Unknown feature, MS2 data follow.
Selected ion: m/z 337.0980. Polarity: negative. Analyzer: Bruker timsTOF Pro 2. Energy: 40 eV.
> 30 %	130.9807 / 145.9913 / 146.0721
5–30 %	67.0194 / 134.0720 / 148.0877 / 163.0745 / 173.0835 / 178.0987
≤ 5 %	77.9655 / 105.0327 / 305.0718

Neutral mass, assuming [M-H]-: 337.0980 + 1.0073 = 338.1053 Da.
Formula: C14H18N4O4S, +1.2 ppm, RDBE 8 (one of 81 candidates at 10 ppm).
Explained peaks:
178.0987 C9H12N3O-, loss of C5H5NO3S
148.0877 C8H10N3-, loss of C6H7NO4S
146.0721 C8H8N3-, loss of C6H9NO4S
145.9913 C4H4NO3S-, loss of C10H13N3O
134.0720 C7H8N3-, loss of C7H9NO4S
130.9807 C4H3O3S-, loss of C10H14N4O
67.0194 C4H3O-, loss of C10H14N4O3S
What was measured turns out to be COC1CC(c2nc(C3CC3)n[nH]2)N(S(=O)(=O)c2ccco2)C1, i.e. C14H18N4O4S.
